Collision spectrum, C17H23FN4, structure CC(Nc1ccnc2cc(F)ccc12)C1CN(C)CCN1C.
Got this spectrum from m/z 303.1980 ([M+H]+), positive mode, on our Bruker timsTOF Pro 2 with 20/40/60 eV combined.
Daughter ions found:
70.065 <72> C4H8N+; 72.081 <85> C4H10N+
82.065 <58> C5H8N+; 83.073 <54> C5H9N+
84.081 <227> C5H10N+; 96.081 <96> C6H10N+
97.078 <48> C5H9N2+; 98.097 <255> C6H12N+
110.097 <32> C7H12N+; 112.100 <79> C6H12N2+
113.108 <100> C6H13N2+; 141.139 <548> C8H17N2+
148.056 <147> C9H7FN+; 163.067 <24> C9H8FN2+
191.099 <34> C11H12FN2+; 303.199 <1000> C17H24FN4+
